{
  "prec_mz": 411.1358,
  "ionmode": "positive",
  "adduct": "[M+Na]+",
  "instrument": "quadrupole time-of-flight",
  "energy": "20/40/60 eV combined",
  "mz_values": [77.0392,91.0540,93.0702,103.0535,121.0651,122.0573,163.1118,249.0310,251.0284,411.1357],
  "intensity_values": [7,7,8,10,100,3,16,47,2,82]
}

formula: C20H24N2O4S
fragments: 163.1118 C11H15O+; 121.0651 C8H9O+; 103.0535 C8H7+; 93.0702 C7H9+; 77.0392 C6H5+
groups: lactam, sulfonamide, benzene ring
smiles: c1cc(C(C)NS(=O)(=O)c2ccc3c(c2)C(=O)NCC3)ccc1OC(C)C
